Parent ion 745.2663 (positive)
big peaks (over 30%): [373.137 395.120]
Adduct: [2M+H]+
Formula: C20H21FN2O2S
Instrument: Bruker timsTOF Pro 2
Collision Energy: 20 eV
Ccs: 255.8
